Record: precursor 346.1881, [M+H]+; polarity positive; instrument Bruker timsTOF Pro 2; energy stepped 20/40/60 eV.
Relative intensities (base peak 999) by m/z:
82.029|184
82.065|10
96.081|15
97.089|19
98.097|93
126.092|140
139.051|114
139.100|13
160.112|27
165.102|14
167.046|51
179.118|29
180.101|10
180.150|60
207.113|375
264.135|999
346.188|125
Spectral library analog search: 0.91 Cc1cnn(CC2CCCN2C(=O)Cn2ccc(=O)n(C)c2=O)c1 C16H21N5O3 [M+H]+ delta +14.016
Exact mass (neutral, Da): 345.1801
Provide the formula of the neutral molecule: C17H23N5O3
Fragment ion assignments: 264.135 C13H18N3O3+, 139.051 C6H7N2O2+, 126.092 C7H12NO+, 98.097 C6H12N+, 82.029 C4H4NO+
Structural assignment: O=c1ccn(CC(=O)N2CCCCC2Cn2cc(C)cn2)c(=O)n1C
